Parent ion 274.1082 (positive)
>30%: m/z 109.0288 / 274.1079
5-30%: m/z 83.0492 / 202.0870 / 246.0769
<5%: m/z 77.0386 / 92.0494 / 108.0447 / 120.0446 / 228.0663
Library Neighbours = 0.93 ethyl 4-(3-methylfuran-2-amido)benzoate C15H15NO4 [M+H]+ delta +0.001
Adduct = [M+H]+
Neutral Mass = 273.1001
Formula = C15H15NO4
Neutral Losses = C2H4 (ethylene) to 246.0769; C2H6O (ethanol) to 228.0663
Rdbe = 9
Smiles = CCOC(=O)c1ccc(NC(=O)c2ccc(C)o2)cc1
Instrument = Bruker timsTOF Pro 2
Collision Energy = 20/40/60 eV combined
Ccs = 167.4
